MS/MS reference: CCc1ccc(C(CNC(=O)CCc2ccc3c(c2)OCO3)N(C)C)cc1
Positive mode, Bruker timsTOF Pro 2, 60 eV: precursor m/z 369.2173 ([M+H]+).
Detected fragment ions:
m/e  INTENSITY  ion
77.039  10  C6H5+
91.055  9  C7H7+
119.073  44  C8H9N+
131.086  13  C10H11+
135.045  100  C8H7O2+
148.113  25  C10H14N+
